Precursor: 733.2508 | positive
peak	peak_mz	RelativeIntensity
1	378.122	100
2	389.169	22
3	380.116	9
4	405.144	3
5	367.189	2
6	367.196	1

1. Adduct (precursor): [2M+Na]+
2. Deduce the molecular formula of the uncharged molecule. C14H21N5O4S
3. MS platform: Bruker timsTOF Pro 2
4. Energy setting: 20/40/60 eV combined
5. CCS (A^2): 266.7
